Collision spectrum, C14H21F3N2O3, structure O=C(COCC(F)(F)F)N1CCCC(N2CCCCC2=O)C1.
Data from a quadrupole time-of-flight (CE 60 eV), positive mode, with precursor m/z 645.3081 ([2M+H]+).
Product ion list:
strong (>30%): 323.1580
medium (5-30%): 196.0943 224.0898
weak (<5%): 84.0812 170.0429
Collision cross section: 234.9
